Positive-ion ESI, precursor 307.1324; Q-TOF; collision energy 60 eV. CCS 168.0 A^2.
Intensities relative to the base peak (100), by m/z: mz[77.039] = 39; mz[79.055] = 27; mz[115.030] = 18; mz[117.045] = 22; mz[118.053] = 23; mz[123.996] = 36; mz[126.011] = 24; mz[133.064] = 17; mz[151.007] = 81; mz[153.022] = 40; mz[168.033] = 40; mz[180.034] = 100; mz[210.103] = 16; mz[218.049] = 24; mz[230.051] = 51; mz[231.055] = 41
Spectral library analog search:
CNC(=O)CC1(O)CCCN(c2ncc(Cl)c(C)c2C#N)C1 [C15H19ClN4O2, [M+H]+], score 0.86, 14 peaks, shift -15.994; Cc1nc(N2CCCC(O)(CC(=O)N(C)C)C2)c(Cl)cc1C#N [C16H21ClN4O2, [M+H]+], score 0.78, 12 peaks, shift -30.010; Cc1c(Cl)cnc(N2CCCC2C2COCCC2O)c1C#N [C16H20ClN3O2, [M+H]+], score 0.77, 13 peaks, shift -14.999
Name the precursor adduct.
[M+H]+
What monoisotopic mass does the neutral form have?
306.1247
Candidate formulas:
C8H18F4N6S (+0.5 ppm), C15H19ClN4O (+1.3 ppm), C14H24Cl2N2O (-4.7 ppm), C8H21F2N4O4P (-5.6 ppm), C12H19FN2O6 (+7.9 ppm); 42 CHNOPSFCl formulas within 10 ppm
Molecular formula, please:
C15H19ClN4O
Formula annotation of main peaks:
230.051 C12H9ClN3+, 180.034 C8H7ClN3+, 168.033 C7H7ClN3+, 153.022 C7H6ClN2+, 151.007 C7H4ClN2+, 123.996 C6H3ClN+, 79.055 C6H7+, 77.039 C6H5+
Precursor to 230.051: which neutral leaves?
C3H11NO
What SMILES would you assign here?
Cc1c(Cl)cnc(N2CCCC(CC(N)=O)CC2)c1C#N
Assigned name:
2-[1-(5-chloro-3-cyano-4-methylpyridin-2-yl)azepan-4-yl]acetamide
